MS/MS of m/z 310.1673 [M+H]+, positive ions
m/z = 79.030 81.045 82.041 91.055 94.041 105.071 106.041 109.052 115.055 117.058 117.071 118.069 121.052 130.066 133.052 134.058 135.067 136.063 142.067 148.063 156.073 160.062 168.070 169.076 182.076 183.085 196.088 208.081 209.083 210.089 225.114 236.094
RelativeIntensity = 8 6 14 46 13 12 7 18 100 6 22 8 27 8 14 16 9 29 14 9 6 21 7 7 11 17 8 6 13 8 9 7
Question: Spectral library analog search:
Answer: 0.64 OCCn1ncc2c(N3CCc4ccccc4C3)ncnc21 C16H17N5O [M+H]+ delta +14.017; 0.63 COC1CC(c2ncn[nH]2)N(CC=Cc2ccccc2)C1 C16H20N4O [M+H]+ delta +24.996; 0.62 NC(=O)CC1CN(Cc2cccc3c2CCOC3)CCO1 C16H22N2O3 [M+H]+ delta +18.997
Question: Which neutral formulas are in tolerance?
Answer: C13H27NO5S (-3.1 ppm), C17H19N5O (+3.4 ppm), C13H25ClFN3O2 (-6.2 ppm), C16H23NO5 (+7.8 ppm); 20 CHNOPSFCl formulas within 10 ppm
Question: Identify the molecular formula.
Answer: C17H19N5O
Question: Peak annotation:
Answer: 160.062 C7H6N5+, 142.067 C10H8N+, 136.063 C5H6N5+, 133.052 C6H5N4+, 121.052 C5H5N4+, 117.071 C9H9+, 115.055 C9H7+, 91.055 C7H7+
Question: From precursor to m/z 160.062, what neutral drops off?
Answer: C10H14O
Question: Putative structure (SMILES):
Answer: c1ccc(C)c(C2CN(c3nccn4cnnc34)C(C)CO2)c1
Question: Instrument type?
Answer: Bruker timsTOF Pro 2
Question: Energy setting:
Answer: 60 eV
